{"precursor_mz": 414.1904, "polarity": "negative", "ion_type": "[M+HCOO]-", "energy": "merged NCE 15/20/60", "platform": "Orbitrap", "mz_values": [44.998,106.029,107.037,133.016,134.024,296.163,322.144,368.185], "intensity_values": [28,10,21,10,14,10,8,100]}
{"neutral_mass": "369.1940", "formula": "C22H27NO4", "fragments": "368.185 C22H26NO4-, 107.037 C6H5NO-, 44.998 CHO2-", "rdbe": "10", "smiles": "C(C)(C(=O)Nc1ccc(O)c(C(=O)OCC)c1)c1ccc(CC(C)C)cc1"}
